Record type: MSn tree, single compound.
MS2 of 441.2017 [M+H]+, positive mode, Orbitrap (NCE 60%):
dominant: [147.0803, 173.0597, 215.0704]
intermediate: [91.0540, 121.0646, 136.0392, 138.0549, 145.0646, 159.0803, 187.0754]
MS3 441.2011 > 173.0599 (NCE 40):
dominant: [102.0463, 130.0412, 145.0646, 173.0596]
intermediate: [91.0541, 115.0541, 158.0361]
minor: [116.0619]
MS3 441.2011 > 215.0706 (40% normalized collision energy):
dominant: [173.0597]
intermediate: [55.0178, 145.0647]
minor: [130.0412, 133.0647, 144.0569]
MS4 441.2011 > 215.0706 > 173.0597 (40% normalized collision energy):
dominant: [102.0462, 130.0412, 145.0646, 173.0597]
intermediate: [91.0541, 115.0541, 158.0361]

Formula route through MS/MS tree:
C24H29N2O6+ -(C13H20N2O4)-> C11H9O2+
C24H29N2O6+ -(C11H18N2O3)-> C13H11O3+ -(C2H2O)-> C11H9O2+
What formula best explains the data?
C24H28N2O6
Candidate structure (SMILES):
COCCCNC(=O)C1CCC(=O)N(c2ccc3c(c2)OCO3)C1c1ccc(OC)cc1
Which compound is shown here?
1-(2H-1,3-BENZODIOXOL-5-YL)-2-(4-METHOXYPHENYL)-N-(3-METHOXYPROPYL)-6-OXOPIPERIDINE-3-CARBOXAMIDE
